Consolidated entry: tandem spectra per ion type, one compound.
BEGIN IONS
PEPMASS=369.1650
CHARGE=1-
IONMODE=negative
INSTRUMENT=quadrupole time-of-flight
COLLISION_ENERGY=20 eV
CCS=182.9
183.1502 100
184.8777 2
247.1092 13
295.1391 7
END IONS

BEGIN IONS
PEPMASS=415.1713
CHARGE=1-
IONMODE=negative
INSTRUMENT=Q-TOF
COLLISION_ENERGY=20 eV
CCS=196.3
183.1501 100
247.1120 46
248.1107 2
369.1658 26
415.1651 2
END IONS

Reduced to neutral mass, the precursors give 370.1723 from 369.1650 as [M-H]-; 370.1731 from 415.1713 as [M+HCOO]-.
Formula: C18H27FN2O3S
Fragments: from the [M-H]- precursor, 183.1502 C10H19N2O-
Smiles: Cc1ccc(CS(=O)(=O)N2CCCC(CNC(=O)C(C)C)C2)c(F)c1
